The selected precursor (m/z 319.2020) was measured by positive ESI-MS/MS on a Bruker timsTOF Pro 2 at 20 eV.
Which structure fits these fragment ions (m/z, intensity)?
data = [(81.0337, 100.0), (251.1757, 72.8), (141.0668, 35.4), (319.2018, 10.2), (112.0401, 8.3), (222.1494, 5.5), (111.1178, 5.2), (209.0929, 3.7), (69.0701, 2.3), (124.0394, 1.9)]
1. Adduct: [M+H]+
2. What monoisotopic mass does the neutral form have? 318.1943
3. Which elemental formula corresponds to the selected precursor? C18H27N2O3+
4. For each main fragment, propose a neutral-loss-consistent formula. 251.1757 C14H23N2O2+; 222.1494 C13H20NO2+; 209.0929 C10H13N2O3+; 141.0668 C6H9N2O2+; 112.0401 C5H6NO2+; 111.1178 C8H15+; 81.0337 C5H5O+
5. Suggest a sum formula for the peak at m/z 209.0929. C10H13N2O3+
6. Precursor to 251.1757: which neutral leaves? C4H4O
7. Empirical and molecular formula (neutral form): C18H26N2O3
8. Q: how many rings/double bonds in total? 7
9. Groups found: amide, lactam, furan, long alkyl chain
10. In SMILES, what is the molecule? O=C(NC1CCCCCCC1)C1CC(=O)N(Cc2ccco2)C1
11. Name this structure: N-cyclooctyl-1-[(furan-2-yl)methyl]-5-oxopyrrolidine-3-carboxamide
